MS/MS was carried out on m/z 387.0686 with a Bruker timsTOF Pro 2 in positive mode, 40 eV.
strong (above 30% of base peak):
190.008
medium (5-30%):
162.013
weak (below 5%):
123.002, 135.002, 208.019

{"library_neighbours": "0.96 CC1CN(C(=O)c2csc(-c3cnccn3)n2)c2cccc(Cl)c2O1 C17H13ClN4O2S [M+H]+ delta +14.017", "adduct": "[M+H]+", "candidate_formulas": "C15H22Cl2FO4P (-0.9 ppm), C18H15ClN4O2S (+2.3 ppm), C9H16Cl2F4N6O2 (-9.0 ppm); 214 CHNOPSFCl formulas within 10 ppm", "formula": "C18H15ClN4O2S", "smiles": "c12c(Cl)cccc1N(C(=O)c1csc(-c3cnccn3)n1)CC(CC)O2"}
